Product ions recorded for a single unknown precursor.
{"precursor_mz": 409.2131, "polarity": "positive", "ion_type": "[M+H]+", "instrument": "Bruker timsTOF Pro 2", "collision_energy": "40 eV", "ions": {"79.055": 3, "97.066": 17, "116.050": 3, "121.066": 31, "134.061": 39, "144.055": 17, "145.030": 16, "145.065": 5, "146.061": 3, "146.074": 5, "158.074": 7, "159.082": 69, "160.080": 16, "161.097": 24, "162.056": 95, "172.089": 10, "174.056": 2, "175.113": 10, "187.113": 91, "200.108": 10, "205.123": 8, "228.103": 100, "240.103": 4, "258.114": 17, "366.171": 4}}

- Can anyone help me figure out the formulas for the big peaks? 228.103 C14H14NO2+; 187.113 C13H15O+; 162.056 C9H8NO2+; 161.097 C11H13O+; 159.082 C11H11O+; 134.061 C8H8NO+; 121.066 C8H9O+; 97.066 C6H9O+
- What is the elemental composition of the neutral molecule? C24H28N2O4
- Functional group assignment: amide; lactam; methoxy; benzene ring
- Deduced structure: COc1ccc(C2(CNC(=O)C3CN(C)C(=O)c4ccccc43)CCOCC2)cc1
